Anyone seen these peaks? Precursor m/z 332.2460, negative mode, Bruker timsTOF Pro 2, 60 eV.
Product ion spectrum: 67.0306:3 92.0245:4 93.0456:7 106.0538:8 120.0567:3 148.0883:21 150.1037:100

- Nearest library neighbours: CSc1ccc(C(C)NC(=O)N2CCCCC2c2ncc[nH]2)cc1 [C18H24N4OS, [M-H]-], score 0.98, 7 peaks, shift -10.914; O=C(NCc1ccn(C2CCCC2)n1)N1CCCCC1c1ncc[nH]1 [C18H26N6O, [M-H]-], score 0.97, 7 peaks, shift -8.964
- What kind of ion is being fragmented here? [M-H]-
- Which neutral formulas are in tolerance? C18H31N5O (+1.2 ppm), C15H32FN5O2 (-2.2 ppm), C17H36ClN3O (-4.2 ppm); 8 CHNOPSFCl formulas within 10 ppm
- What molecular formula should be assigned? C18H31N5O
- Neutral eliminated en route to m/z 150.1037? C10H18N2O
- Moieties: secondary amine, urea, piperidine, imidazole
- Predicted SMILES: CC1(C)CC(NC(=O)N2CCCCC2c2ncc[nH]2)CC(C)(C)N1
